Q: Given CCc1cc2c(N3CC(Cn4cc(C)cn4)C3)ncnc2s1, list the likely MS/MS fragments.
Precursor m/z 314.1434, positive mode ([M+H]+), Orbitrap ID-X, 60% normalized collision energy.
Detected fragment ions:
strong (>30%): 192.059 [C9H10N3S+] 217.067 [C11H11N3S+] 232.090 [C12H14N3S+]
medium (5-30%): 70.065 [C4H8N+] 94.065 [C6H8N+] 95.060 [C5H7N2+] 97.010 135.092 [C8H11N2+] 163.032 [C8H7N2S+] 177.035 [C8H7N3S+]
weak (<5%): 108.081 [C7H10N+] 203.051 [C10H9N3S+]
